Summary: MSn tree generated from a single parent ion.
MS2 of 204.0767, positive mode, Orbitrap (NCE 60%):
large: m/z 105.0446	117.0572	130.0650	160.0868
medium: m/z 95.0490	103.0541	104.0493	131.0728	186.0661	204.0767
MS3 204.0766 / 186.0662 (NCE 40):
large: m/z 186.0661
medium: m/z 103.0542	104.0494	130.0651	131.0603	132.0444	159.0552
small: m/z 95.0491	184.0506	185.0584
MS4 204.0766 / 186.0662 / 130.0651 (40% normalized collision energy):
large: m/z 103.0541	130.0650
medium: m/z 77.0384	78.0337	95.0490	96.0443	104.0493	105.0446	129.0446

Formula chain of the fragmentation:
C10H10N3O2+, minus H2O gives C10H8N3O+, minus CN2O gives C9H8N+
1. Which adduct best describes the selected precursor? [M+H]+
2. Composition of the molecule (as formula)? C10H9N3O2
3. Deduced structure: Cn1cc(C(=O)O)c(-c2ccncc2)n1
